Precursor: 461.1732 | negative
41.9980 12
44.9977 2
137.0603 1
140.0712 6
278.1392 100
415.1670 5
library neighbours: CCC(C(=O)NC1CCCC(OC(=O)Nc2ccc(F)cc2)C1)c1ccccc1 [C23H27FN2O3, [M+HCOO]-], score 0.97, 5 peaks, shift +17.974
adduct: [M+HCOO]-
neutral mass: 416.1748
formula: C22H25FN2O5
precursor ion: C23H26FN2O7-
fragments: 415.1670 C22H24FN2O5-; 278.1392 C15H20NO4-; 140.0712 C7H10NO2-; 41.9980 CNO-
smiles: C1CCC(NC(=O)c2ccc(OC)cc2OC)CC1OC(=O)Nc1ccc(F)cc1
instrument: Orbitrap ID-X
collision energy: stepped or merged NCE 15/20/60
